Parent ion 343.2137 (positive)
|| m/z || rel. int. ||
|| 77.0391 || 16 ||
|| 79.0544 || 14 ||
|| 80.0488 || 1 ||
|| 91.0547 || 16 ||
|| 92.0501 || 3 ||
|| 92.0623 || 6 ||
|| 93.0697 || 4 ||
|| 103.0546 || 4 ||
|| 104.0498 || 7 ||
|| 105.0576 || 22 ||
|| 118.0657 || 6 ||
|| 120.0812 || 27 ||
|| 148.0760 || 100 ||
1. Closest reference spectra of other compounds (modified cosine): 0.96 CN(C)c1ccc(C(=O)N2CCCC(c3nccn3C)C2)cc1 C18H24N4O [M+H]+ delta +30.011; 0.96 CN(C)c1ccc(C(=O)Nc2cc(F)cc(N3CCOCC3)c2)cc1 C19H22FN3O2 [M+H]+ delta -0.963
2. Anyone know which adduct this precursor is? [M+H]+
3. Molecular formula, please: C19H26N4O2
4. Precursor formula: C19H27N4O2+
5. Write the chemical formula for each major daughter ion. 148.0760 C9H10NO+; 120.0812 C8H10N+; 118.0657 C8H8N+; 105.0576 C7H7N+; 104.0498 C7H6N+; 91.0547 C7H7+; 79.0544 C6H7+; 77.0391 C6H5+
6. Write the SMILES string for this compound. Cc1cc(CN2CCCN(C(=O)c3ccc(N(C)C)cc3)CC2)no1
7. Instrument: Bruker timsTOF Pro 2
8. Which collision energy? 60 eV
9. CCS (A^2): 186.2
